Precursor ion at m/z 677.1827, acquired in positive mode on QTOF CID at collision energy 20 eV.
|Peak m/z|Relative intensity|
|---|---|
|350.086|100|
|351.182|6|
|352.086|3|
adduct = [2M+Na]+
formula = C15H21NO3S2
fragments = 350.086 C15H21NNaO3S2+
